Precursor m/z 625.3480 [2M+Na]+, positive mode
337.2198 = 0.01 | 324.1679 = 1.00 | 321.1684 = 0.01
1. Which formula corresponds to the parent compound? C17H23N3O2
2. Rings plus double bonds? 8
3. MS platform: Bruker timsTOF Pro 2
4. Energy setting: 20/40/60 eV combined
5. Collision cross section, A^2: 242.0
